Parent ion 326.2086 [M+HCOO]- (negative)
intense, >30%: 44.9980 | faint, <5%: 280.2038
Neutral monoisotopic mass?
281.2103
Which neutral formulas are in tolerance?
C15H27N3O2 (+0.2 ppm), C10H28ClN7 (+3.3 ppm), C12H28FN3O3 (-3.8 ppm); 4 CHNOPSFCl formulas within 5 ppm
Give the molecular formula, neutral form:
C15H27N3O2
What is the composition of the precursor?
C16H28N3O4-
Putative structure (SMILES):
CCCC1CCCCC1CNC(=O)N1CC(=O)N(C)C1
Which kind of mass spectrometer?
Orbitrap ID-X
Collision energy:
NCE 15%
